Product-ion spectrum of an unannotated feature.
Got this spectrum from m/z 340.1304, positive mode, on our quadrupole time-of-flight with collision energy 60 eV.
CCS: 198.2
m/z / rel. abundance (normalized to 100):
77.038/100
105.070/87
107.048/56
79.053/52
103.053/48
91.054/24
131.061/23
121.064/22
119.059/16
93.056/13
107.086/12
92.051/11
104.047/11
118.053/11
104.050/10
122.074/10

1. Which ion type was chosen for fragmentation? [M+H]+
2. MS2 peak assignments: 107.048 C7H7O+; 105.070 C8H9+; 103.053 C8H7+; 79.053 C6H7+; 77.038 C6H5+
3. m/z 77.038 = C6H5+
4. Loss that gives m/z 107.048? C11H11N3O3
5. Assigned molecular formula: C18H17N3O4
6. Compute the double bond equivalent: 12
7. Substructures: amide, benzene ring
8. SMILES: Cc1ccc(C)c(OCC(=O)Nc2cccc(-c3noc(=O)[nH]3)c2)c1
